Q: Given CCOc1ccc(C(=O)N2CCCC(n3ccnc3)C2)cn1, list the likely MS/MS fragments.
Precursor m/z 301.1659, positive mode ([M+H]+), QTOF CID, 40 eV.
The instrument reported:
#1 94.030=7 [C5H4NO+]
#2 122.025=100 [C6H4NO2+]
#3 150.056=73 [C8H8NO2+]
Ion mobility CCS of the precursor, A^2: 177.0
